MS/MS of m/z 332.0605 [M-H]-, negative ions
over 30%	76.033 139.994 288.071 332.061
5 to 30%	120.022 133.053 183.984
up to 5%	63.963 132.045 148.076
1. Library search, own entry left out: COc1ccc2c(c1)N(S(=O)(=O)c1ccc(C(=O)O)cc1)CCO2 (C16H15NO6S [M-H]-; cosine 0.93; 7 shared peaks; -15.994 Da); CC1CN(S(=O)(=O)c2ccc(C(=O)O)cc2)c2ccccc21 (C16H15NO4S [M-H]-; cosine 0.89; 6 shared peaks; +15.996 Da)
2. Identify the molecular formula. C16H15NO5S
3. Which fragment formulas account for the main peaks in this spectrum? 288.071 C15H14NO3S-; 139.994 C6H4O2S-; 76.033 C6H4-
4. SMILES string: COc1ccc2c(c1)CCN2S(=O)(=O)c1ccc(C(=O)O)cc1
5. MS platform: Bruker timsTOF Pro 2
6. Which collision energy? 20/40/60 eV combined
7. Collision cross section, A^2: 179.0
